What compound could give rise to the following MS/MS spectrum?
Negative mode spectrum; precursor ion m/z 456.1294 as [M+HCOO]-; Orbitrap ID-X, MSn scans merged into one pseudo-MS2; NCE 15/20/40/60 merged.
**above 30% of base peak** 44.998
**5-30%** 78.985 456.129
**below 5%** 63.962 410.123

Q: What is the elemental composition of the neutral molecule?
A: C17H24F3NO5S
Q: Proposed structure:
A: CN(C1c2cc(OCCCC(F)(F)F)ccc2OC(C)(C)C1O)S(C)(=O)=O
